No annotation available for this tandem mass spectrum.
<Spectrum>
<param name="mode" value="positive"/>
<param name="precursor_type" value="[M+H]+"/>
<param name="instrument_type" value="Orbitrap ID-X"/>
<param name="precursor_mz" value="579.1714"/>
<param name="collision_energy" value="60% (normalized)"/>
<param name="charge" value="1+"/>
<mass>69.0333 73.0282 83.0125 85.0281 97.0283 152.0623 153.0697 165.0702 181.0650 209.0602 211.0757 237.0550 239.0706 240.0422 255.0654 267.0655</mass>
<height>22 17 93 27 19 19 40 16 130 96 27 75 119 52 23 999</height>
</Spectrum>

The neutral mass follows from [M+H]+ as 579.1714 - 1.0073 = 578.1641 Da.
Candidates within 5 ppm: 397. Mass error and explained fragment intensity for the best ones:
C30H31N2O6PS +0.1 ppm, 98%
C22H27FN10O4S2 -0.2 ppm, 98%
C31H31ClN2O5S -0.2 ppm, 98%
C27H30O14 +1.0 ppm, 96%
Result: C27H30O14 (+1.0 ppm, RDBE 13). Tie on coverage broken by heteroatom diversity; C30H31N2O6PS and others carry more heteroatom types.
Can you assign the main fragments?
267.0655 C16H11O4+, loss of C11H20O10
240.0422 C14H8O4+, loss of C13H23O10
239.0706 C15H11O3+, loss of C12H20O11
237.0550 C15H9O3+, loss of C12H22O11
209.0602 C14H9O2+, loss of C13H22O12
83.0125 C4H3O2+, loss of C23H28O12
Explained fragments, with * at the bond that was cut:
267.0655 *c1cc2c(c(OC)c1CO)C(=O)c1ccccc1C2=O
Classification: Anthraquinones
Which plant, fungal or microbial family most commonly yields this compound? Rubiaceae
Answer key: damnacanthol-3-O-beta-primeveroside (C27H30O14); SMILES COc1c(CO)c(OC2OC(COC3OCC(O)C(O)C3O)C(O)C(O)C2O)cc2c1C(=O)c1ccccc1C2=O
